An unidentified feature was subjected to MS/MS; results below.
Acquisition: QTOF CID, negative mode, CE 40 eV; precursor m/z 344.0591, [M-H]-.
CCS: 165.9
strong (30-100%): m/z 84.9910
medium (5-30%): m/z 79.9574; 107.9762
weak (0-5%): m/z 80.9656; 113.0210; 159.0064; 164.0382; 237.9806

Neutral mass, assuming [M-H]-: 344.0591 + 1.0073 = 345.0664 Da.
Searched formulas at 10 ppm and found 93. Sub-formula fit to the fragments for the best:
C9H10F2N9O2P +0.2 ppm, 94%
C11H13F5N3O2P -0.5 ppm, 95%
C12H13ClF5N3O -1.0 ppm, 95%
C9H16F5NO5S -1.6 ppm, 95%
C12H15F4NO4S +1.7 ppm, 100%
Only C12H15F4NO4S explains m/z 79.9574, assigning it to O3S-; C11H13F5N3O2P does not.
C12H15F4NO4S (+1.7 ppm, RDBE 4) gives the best fit to the product ions.
So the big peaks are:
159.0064 C7H2F3O-, loss of C5H12FNO3S
84.9910 CF3O-, loss of C11H14FNO3S
79.9574 O3S-, loss of C12H14F4NO
Pieces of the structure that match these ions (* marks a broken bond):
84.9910 *OC(F)(F)F
Spectrum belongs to 2-fluoro-N-(3-hydroxypentyl)-6-(trifluoromethoxy)benzene-1-sulfonamide (C12H15F4NO4S); structure given as CCC(O)CCNS(=O)(=O)c1c(F)cccc1OC(F)(F)F.
